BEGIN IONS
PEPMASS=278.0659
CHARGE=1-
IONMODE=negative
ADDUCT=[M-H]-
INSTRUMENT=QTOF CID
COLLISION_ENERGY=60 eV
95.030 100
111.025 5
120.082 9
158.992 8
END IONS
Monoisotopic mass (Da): 279.0729. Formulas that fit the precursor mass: C14H14FNO2S (+0.9 ppm), C13H13NO6 (-4.0 ppm), C14H17NOS2 (-7.1 ppm), C6H13ClF3N5O2 (+7.8 ppm), C10H14FNO7 (-8.1 ppm); 29 CHNOPSFCl formulas within 10 ppm. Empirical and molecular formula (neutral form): C14H14FNO2S. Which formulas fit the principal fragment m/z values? 158.992 C6H4FO2S-, 120.082 C8H10N-, 95.030 C6H4F-. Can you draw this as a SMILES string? Cc1cccc(C)c1NS(=O)(=O)c1ccc(F)cc1. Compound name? N-(2,6-dimethylphenyl)-4-fluorobenzene-1-sulfonamide.
